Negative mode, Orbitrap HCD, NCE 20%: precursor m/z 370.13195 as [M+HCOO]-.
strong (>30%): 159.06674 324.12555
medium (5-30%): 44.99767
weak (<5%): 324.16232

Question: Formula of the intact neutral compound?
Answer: C17H16FN5O
Question: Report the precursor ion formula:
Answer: C18H17FN5O3-
Question: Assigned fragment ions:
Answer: 324.12555 C17H15FN5O-
Question: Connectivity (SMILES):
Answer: c1(CCNC(=O)c2ccc3nnc(C4CC4)n3n2)ccc(F)cc1
